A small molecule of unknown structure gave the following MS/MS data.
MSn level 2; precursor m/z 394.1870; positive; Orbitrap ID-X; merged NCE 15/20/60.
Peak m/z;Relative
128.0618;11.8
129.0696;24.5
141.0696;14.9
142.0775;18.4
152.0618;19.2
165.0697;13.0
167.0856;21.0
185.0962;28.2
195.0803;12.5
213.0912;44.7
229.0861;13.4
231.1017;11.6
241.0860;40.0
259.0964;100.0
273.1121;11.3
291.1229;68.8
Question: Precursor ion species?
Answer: [M+NH4]+
Question: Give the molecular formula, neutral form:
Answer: C20H24O7
Question: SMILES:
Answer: C=C(C)C(=O)OC1C(C=O)=CCCC(CO)=CC2OC(=O)C(=C)C2C1OC
